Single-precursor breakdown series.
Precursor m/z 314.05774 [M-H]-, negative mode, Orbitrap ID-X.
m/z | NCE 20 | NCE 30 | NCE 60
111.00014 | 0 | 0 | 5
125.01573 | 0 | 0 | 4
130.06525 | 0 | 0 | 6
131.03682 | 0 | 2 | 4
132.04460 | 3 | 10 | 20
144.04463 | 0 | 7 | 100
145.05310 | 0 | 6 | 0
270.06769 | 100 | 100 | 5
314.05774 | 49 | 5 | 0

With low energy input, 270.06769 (C16H13ClNO-) is the prominent product ion; with high energy input, 144.04463 (C9H6NO-) is.
- Molecular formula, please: C17H14ClNO3
- Canonical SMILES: C(=O)(O)CN1C(=O)C(Cc2ccc(Cl)cc2)c2ccccc21
